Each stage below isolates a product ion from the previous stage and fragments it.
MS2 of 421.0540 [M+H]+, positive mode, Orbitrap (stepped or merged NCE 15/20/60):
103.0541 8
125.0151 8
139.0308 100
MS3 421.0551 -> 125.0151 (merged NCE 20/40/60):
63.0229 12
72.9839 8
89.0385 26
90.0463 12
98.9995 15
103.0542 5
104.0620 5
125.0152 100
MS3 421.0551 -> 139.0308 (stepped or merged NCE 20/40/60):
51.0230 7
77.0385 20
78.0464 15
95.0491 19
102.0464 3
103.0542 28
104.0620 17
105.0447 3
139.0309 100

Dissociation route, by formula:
C20H19Cl2N2O2S+ -(C13H13ClN2O2S)-> C7H6Cl+
C20H19Cl2N2O2S+ -(C12H11ClN2O2S)-> C8H8Cl+
So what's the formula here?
C20H18Cl2N2O2S
Give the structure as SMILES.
C(c1ccc(Cl)cc1)N(Cc1ccc([N+](=O)[O-])s1)Cc1ccc(Cl)cc1C
